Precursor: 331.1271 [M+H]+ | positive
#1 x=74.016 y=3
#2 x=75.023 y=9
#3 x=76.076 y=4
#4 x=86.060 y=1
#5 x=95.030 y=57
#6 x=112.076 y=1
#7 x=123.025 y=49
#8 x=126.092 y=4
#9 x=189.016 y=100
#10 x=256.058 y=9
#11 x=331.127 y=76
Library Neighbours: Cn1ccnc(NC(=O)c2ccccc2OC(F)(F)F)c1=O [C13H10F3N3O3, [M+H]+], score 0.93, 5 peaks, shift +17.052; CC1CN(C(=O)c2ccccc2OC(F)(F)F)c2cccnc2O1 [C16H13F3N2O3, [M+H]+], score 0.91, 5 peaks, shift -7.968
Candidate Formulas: C11H27N2O3PS2 (-0.8 ppm), C10H21ClF2N6S (-2.0 ppm), C15H17F3N2O3 (+2.1 ppm), C13H14N8O3 (+2.8 ppm); 64 CHNOPSFCl formulas within 10 ppm
Formula: C15H17F3N2O3
Smiles: CN1CCOC2CN(C(=O)c3ccccc3OC(F)(F)F)CC21
Instrument: Bruker timsTOF Pro 2
Collision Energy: 20/40/60 eV combined
Ccs: 172.2
